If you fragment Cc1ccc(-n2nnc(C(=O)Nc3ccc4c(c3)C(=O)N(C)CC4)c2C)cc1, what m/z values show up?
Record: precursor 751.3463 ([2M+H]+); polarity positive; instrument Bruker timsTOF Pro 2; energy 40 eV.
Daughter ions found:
376.1772 <999>, 348.1711 <205>, 320.1766 <40>, 241.0978 <86>, 203.0822 <25>, 200.0824 <67>, 172.0763 <46>, 146.0970 <33>, 132.0817 <117>
